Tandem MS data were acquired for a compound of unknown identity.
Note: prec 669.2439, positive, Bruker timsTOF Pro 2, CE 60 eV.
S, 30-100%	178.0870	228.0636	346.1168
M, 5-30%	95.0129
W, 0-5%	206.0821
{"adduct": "[2M+Na]+", "formula": "C18H17N3O3", "smiles": "O=C(c1ccoc1)N1CCCCC1c1nc(-c2ccccc2)no1"}
